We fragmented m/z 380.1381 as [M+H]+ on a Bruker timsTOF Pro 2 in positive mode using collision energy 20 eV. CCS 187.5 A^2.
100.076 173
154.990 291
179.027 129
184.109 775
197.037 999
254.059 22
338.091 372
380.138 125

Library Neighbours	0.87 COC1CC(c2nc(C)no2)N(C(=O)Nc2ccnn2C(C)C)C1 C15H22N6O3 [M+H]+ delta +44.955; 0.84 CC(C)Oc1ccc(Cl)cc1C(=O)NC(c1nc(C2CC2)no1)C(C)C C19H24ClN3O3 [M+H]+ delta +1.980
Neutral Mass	379.1299
Formula	C18H22ClN3O4
Fragments	338.091 C15H17ClN3O4+, 197.037 C10H10ClO2+, 184.109 C8H14N3O2+
Smiles	COC1CC(c2nc(C)no2)N(C(=O)c2cc(Cl)ccc2OC(C)C)C1
